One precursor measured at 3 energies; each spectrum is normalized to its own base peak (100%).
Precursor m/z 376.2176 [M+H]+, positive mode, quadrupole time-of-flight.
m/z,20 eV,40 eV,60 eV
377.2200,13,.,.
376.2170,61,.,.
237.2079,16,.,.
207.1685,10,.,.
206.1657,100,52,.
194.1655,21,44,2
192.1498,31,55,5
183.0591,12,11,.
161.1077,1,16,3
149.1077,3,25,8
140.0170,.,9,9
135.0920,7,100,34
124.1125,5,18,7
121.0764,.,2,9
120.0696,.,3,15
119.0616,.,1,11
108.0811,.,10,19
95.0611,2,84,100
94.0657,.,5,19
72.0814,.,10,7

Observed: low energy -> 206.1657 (C12H20N3+) base peak; high energy -> 95.0611 (C5H7N2+) base peak.
Q: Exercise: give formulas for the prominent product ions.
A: 237.2079 C13H25N4+; 206.1657 C12H20N3+; 194.1655 C11H20N3+; 192.1498 C11H18N3+; 183.0591 C8H11N2OS+; 161.1077 C10H13N2+; 149.1077 C9H13N2+; 135.0920 C8H11N2+
Q: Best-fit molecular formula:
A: C19H29N5OS
Q: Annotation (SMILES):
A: CCN1CCCC(CN(C)C(=O)Nc2cscc2C)C1c1cnn(C)c1
